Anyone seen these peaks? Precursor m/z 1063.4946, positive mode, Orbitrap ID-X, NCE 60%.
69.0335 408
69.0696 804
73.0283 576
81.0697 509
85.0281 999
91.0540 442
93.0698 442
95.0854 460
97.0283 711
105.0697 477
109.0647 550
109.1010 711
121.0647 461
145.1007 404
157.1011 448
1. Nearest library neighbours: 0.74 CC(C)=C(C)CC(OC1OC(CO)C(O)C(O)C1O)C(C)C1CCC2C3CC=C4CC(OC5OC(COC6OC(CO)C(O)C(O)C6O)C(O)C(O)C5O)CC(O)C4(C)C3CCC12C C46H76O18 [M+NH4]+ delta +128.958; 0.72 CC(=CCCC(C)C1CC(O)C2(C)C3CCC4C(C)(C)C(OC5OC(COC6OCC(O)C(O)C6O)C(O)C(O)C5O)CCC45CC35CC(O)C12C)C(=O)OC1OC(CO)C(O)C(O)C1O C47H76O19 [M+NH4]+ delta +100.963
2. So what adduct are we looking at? [M+H]+
3. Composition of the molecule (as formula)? C50H78O24
4. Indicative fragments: 69.0696 = prenyl cation
5. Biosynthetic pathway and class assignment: Terpenoids / Steroids
6. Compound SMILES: CC1CCC2(OC1)OC1CC3C4CCC5CC(OC6OC(CO)C(OC7OC(CO)C(O)C(OC8OCC(O)C(O)C8O)C7OC7OC(CO)C(O)C(O)C7O)C(O)C6O)C(O)CC5(C)C4=CC(=O)C3(C)C1C2C
7. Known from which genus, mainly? Hosta
